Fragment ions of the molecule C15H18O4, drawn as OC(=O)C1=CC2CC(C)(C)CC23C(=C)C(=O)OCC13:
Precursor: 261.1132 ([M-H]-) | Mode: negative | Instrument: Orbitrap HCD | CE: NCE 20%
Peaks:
> 30 %: m/z 217.123	261.112
5–30 %: m/z 173.133
≤ 5 %: m/z 189.128
